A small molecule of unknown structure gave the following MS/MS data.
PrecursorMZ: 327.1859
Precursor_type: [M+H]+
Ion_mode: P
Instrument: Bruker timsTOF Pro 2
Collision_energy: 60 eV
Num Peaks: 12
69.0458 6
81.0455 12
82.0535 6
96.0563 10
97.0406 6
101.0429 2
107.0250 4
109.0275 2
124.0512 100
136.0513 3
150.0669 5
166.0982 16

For [M+H]+ the neutral molecule weighs 327.1859 - 1.0073 = 326.1786.
Candidates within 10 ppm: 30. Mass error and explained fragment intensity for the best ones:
C15H26N4O2S +3.0 ppm, 100%
C17H24F2N2O2 -6.0 ppm, 99%
C12H22N8O3 -8.8 ppm, 100%
Tie-break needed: C15H26N4O2S = C12H22N8O3 on fragment coverage. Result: C15H26N4O2S (+3.0 ppm, RDBE 5).
The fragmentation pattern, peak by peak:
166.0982 C8H12N3O+, loss of C7H15NOS
124.0512 C5H6N3O+, loss of C10H21NOS
96.0563 C4H6N3+, loss of C11H21NO2S
82.0535 C4H6N2+, loss of C11H21N2O2S
81.0455 C4H5N2+, loss of C11H22N2O2S
Candidate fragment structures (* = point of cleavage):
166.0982 *C(=O)Nc1cn(C)nc1C(C)C
124.0512 *C(=O)Nc1cn(C)nc1*
96.0563 *Nc1cn(C)nc1*
82.0535 *c1cn(C)nc1*
All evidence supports C15H26N4O2S with the connectivity CC(C)c1nn(C)cc1NC(=O)N(CCO)C1CCSCC1.
